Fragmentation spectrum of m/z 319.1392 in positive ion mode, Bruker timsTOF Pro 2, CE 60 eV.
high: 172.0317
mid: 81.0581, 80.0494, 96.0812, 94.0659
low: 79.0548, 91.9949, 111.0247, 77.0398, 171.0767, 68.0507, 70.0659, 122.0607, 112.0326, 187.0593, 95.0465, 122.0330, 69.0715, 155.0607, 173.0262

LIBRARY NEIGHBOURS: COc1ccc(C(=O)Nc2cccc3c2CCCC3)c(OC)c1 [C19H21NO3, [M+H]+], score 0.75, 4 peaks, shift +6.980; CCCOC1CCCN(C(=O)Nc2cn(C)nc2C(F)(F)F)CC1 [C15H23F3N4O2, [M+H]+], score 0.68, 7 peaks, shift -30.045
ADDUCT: [M+H]+
FORMULA: C13H17F3N4O2
FRAGMENTS: 172.0317 C6H4F2N3O+; 96.0812 C6H10N+; 80.0494 C5H6N+; 79.0548 C6H7+
GROUPS: methoxy, urea, pyrazole, trifluoromethyl
NAME: 4-(methoxymethyl)-N-[1-methyl-3-(trifluoromethyl)-1H-pyrazol-4-yl]-1,2,3,6-tetrahydropyridine-1-carboxamide
SMILES: COCC1=CCN(C(=O)Nc2cn(C)nc2C(F)(F)F)CC1
